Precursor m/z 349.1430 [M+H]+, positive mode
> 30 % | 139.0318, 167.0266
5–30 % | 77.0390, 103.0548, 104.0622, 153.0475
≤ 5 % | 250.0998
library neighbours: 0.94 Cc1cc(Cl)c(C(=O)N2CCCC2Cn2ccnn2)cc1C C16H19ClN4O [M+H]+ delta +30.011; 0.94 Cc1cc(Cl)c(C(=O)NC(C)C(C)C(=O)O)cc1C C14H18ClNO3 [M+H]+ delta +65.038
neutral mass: 348.1353
formula: C17H21ClN4O2
fragments: 167.0266 C9H8ClO+, 139.0318 C8H8Cl+, 104.0622 C8H8+, 103.0548 C8H7+, 77.0390 C6H5+
diagnostic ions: 77.0390 = phenyl
name: (1-{[(2S)-1-(2-chloro-4,5-dimethylbenzoyl)pyrrolidin-2-yl]methyl}-1H-1,2,3-triazol-4-yl)methanol
smiles: C1CCC(Cn2cc(CO)nn2)N1C(=O)c1cc(C)c(C)cc1Cl
instrument: Bruker timsTOF Pro 2
collision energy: 60 eV
ccs: 182.0
